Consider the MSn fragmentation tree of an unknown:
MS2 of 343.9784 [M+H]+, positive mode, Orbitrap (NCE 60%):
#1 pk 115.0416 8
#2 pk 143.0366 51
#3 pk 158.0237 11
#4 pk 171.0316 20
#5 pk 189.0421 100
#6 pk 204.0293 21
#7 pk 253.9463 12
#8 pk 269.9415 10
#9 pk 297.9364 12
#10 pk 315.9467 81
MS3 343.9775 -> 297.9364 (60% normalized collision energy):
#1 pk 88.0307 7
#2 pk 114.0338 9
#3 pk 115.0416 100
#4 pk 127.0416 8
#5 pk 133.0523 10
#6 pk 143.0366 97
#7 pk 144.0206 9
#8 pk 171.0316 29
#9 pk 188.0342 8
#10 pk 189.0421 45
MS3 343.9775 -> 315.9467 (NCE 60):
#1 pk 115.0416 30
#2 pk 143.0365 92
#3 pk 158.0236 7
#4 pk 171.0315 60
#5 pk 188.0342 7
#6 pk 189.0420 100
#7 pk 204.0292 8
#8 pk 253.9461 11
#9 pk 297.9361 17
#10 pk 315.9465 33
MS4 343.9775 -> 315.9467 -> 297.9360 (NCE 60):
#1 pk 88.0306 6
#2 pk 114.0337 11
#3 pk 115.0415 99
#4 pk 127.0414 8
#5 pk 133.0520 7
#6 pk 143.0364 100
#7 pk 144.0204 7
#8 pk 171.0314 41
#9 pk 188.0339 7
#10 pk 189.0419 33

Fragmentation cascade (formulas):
C12H11INO3+ -(C2H6O)-> C10H5INO2+
C12H11INO3+ -(C2H4)-> C10H7INO3+ -(H2O)-> C10H5INO2+
1. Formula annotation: C12H10INO3
2. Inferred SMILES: O=C(OCC)c1c[nH]c2c(I)cccc2c1=O
